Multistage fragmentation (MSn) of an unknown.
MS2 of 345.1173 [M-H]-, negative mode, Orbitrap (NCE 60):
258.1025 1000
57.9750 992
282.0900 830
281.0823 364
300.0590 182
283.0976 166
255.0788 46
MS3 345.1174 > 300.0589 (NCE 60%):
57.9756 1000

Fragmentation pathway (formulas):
C20H17N4S- -(C2H7N)-> C18H10N3S-
{"formula": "C20H18N4S", "name": "N-[4-(9H-beta-carbolin-1-yl)phenyl]-N'-ethylthiourea", "smiles": "CCNC(=S)Nc1ccc(-c2nccc3c2[nH]c2ccccc23)cc1"}
